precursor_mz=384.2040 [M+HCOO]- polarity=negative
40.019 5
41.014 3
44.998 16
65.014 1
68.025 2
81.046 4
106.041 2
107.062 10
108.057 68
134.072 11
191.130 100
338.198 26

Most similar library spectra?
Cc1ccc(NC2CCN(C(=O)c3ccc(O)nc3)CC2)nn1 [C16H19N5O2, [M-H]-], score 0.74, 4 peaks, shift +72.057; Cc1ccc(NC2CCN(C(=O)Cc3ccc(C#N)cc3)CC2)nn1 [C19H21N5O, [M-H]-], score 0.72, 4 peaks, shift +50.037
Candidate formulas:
C19H25N5O (-0.3 ppm), C19H33NS2 (+1.0 ppm), C11H27ClFN9 (-1.2 ppm), C14H25F4N5 (+3.5 ppm), C16H26FN5O2 (-3.7 ppm); 10 CHNOPSFCl formulas within 5 ppm
Q: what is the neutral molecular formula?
C19H25N5O
Give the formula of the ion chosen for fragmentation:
C20H26N5O3-
IHD?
10
What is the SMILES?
Cc1cc(NC2CCN(C(=O)Nc3ccc(C)c(C)c3)CC2)ncn1
Compound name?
N-(3,4-Dimethylphenyl)-4-[(6-methylpyrimidin-4-yl)amino]piperidine-1-carboxamide
Which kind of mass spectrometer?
Orbitrap ID-X, MSn scans merged into one pseudo-MS2
Which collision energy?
merged NCE 15/20/40/60
